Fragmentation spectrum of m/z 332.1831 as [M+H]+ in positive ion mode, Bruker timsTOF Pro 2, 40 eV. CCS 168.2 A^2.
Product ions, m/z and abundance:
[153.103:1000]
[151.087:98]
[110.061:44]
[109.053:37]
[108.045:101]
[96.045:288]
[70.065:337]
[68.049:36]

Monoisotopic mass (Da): 331.1757. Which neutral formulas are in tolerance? C15H21N7O2 (+0.5 ppm), C12H22FN7O3 (-3.0 ppm), C20H23F2NO (+3.2 ppm), C8H26FN9S2 (+6.5 ppm); 31 CHNOPSFCl formulas within 10 ppm. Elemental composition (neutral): C15H21N7O2. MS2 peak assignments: 153.103 C8H13N2O+, 151.087 C8H11N2O+, 108.045 C6H6NO+, 96.045 C5H6NO+, 70.065 C4H8N+. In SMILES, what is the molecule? CN(C)Cc1cc(OC2CCN(C(=O)Cn3cnnn3)C2)ccn1. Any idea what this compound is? 1-[3-({2-[(dimethylamino)methyl]pyridin-4-yl}oxy)pyrrolidin-1-yl]-2-(1H-1,2,3,4-tetrazol-1-yl)ethan-1-one.
